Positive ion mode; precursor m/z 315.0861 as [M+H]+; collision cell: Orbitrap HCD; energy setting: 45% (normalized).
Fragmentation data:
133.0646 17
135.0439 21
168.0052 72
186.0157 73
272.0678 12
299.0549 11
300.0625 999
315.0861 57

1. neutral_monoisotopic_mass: 314.0790
2. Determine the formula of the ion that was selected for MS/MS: C17H15O6+
3. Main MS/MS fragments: 300.0625 C16H12O6+
4. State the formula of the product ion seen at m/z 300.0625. C16H12O6+
5. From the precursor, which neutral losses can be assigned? CH3 (a methyl radical) to 300.0625
6. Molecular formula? C17H14O6
7. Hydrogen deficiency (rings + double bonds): 11
8. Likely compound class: Flavonoids
9. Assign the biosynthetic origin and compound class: Shikimates and Phenylpropanoids > Flavonoids > Flavones
10. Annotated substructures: phenol, methoxy, benzene ring
11. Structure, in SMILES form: COc1ccc(-c2cc(=O)c3c(O)c(OC)c(O)cc3o2)cc1
12. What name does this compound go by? Pectolinarigenin
13. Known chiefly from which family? Asteraceae
